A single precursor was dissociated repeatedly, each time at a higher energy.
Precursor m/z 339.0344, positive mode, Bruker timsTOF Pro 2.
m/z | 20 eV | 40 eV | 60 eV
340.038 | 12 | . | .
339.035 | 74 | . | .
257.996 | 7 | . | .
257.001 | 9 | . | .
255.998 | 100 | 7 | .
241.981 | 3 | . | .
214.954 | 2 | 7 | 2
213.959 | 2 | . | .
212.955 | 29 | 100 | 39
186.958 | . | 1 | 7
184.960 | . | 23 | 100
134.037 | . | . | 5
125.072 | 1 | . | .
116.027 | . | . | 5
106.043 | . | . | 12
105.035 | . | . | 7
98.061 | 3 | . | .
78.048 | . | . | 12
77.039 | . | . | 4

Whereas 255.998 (C10H11BrNO2+) is the most intense fragment under gentle conditions, 184.960 (C7H6BrO+) prevails under harsh ones.
Adduct	[M+H]+
Fragments	255.998 C10H11BrNO2+, 212.955 C8H6BrO2+, 184.960 C7H6BrO+, 106.043 C7H6O+, 78.048 C6H6+
Formula	C14H15BrN2O3
Smiles	Cc1cc(CN(C)Cc2ccc(C(=O)O)cc2Br)no1
